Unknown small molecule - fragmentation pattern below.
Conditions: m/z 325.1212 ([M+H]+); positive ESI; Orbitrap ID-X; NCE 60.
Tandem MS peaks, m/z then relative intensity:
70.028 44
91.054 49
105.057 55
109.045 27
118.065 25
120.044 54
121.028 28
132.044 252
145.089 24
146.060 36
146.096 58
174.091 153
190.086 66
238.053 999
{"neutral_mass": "324.1144", "fragments": "238.053 C11H12NO3S+, 190.086 C11H12NO2+, 174.091 C11H12NO+, 146.096 C10H12N+, 132.044 C8H6NO+, 120.044 C7H6NO+, 105.057 C7H7N+, 70.028 C3H4NO+", "formula": "C15H20N2O4S", "smiles": "O=C(c1ccc(N2CCCCS2(=O)=O)cc1)N1CCOCC1"}
